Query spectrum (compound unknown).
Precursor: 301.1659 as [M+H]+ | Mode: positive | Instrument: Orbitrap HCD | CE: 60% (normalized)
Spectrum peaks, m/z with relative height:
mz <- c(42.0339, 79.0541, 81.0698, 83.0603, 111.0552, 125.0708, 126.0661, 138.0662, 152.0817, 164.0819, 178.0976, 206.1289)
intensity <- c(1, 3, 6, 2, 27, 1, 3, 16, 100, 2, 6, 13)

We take [M+H]+, so the intact neutral weighs 301.1659 - 1.0073 = 300.1586 Da.
We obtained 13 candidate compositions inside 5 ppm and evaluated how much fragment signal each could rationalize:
C16H20N4O2 0.0 ppm, 100%
C11H21ClN8 +2.8 ppm, 83%
C10H26Cl2N6 -3.3 ppm, 76%
C13H21FN4O3 -3.8 ppm, 100%
Fragment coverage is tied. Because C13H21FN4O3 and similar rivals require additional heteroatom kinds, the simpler C16H20N4O2 is chosen (0.0 ppm; RDBE 9).
Fragment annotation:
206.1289 C11H16N3O+, loss of C5H5NO
178.0976 C9H12N3O+, loss of C7H9NO
152.0817 C7H10N3O+, loss of C9H11NO
138.0662 C6H8N3O+, loss of C10H13NO
111.0552 C5H7N2O+, loss of C11H14N2O
81.0698 C6H9+, loss of C10H12N4O2
For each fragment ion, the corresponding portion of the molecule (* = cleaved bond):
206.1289 *CC1CCCN(c2nccn(C)c2=O)C1
111.0552 *c1nccn(C)c1=O
Result: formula C16H20N4O2, SMILES c1cc(OCC2CCCN(c3nccn(C)c3=O)C2)ccn1
Stereochemistry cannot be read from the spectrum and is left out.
